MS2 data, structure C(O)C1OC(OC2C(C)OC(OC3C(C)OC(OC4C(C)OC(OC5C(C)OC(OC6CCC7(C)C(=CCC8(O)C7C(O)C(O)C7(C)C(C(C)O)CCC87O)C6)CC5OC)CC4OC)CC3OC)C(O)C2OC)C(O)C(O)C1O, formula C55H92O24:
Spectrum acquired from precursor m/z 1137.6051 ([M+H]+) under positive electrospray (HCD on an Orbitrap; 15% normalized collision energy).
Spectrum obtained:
{"MZ": [95.049, 97.065, 113.060, 145.086, 239.127, 273.133, 329.212, 347.222, 365.232, 383.243], "RelativeIntensity": [19, 100, 19, 62, 12, 48, 16, 47, 54, 34], "annotation": ["", "", "", "", "C13H19O4+", "", "C21H29O3+", "C21H31O4+", "C21H33O5+", "C21H35O6+"]}
